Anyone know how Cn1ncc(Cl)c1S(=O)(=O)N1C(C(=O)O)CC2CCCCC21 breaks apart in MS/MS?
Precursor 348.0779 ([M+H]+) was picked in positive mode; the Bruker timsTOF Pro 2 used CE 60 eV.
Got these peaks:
strong (>30%): 79.056 80.038 [C4H4N2+] 81.071 [C6H9+] 89.003 91.055 [C7H7+] 116.014 117.022 [C4H6ClN2+]
medium (5-30%): 77.040 [C6H5+] 80.050 [C5H6N+] 81.046 [C4H5N2+] 107.086 [C8H11+] 115.006
